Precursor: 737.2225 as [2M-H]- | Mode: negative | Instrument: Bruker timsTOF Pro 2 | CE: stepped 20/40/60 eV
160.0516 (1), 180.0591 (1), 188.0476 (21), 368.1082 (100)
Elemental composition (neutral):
C19H19N3O3S
Which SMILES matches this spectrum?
C1CC1n1c(SCc2cc(=O)oc3c(C)c(O)ccc23)nnc1C1CC1
